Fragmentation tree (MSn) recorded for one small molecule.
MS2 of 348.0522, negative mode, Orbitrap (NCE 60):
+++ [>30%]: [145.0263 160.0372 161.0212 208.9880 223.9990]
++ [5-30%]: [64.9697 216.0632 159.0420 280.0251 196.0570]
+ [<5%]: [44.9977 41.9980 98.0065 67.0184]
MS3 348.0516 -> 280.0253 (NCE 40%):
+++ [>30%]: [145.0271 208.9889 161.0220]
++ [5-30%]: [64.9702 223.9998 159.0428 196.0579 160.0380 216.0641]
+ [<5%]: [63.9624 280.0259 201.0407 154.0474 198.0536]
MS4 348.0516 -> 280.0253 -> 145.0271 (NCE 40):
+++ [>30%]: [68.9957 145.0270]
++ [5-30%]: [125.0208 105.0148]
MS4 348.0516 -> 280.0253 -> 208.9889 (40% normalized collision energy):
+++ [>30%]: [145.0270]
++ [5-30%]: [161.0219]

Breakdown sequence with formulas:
C14H13F3NO4S- -(CH5FO2)-> C13H8F2NO2S-
1. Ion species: [M-H]-
2. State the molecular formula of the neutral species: C14H14F3NO4S
3. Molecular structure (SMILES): CC(O)(CNS(=O)(=O)c1ccc(C(F)(F)F)cc1)c1ccco1
